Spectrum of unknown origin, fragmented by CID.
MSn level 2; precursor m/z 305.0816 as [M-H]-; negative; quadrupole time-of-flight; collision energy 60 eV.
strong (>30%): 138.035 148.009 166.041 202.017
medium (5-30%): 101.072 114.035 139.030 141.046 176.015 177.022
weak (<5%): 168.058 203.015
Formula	C14H15ClN4O2
Rdbe	9
Smiles	CNC(=O)C(C)NC(=O)c1c[nH]nc1-c1cccc(Cl)c1
